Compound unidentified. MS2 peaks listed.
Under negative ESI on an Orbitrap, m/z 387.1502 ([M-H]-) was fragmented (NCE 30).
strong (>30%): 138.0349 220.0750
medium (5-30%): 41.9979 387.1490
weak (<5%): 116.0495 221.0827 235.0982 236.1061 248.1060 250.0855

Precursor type [M-H]-; M(neutral) = 387.1502 + 1.0073 = 388.1575 Da.
Considering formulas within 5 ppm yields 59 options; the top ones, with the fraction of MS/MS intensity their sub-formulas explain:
C17H18F2N8O +0.8 ppm, 99%
C19H24N4O3S +1.5 ppm, 100%
C14H19F3N8O2 -2.1 ppm, 100%
C24H21FN2O2 -3.2 ppm, 100%
Fragment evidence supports C24H21FN2O2 and C19H24N4O3S equally; accepted formula C24H21FN2O2 at -3.2 ppm with RDBE 15.
Product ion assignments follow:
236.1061 C16H14NO-, loss of C8H6FNO
221.0827 C15H11NO-, loss of C9H9FNO
220.0750 C15H10NO-, loss of C9H10FNO
41.9979 CNO-, loss of C23H20FNO; cyanate
Each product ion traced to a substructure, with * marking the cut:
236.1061 *C(c1ccc(OC)cc1)c1c[nH]c2ccccc12
221.0827 *Oc1ccc(C(*)c2c[nH]c3ccccc23)cc1
220.0750 *Oc1ccc(C(*)c2c[nH]c3ccccc23)cc1
Final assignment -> 4-fluoro-N-[2-(1H-indol-3-yl)-2-(4-methoxyphenyl)ethyl]benzamide, C24H21FN2O2, COc1ccc(C(CNC(=O)c2ccc(F)cc2)c2c[nH]c3ccccc23)cc1
